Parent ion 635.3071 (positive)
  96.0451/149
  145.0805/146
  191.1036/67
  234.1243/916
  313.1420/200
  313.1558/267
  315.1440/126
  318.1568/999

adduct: [2M+H]+
formula: C15H19N5O3
fragments: 318.1568 C15H20N5O3+; 234.1243 C12H16N3O2+; 96.0451 C5H6NO+
groups: amide; tertiary amine; pyridine; pyrrolidine
smiles: Cc1nc(CN(C)C2CCN(C(=O)c3ccc(O)nc3)C2)no1
instrument: Bruker timsTOF Pro 2
collision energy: stepped 20/40/60 eV
ccs: 241.3
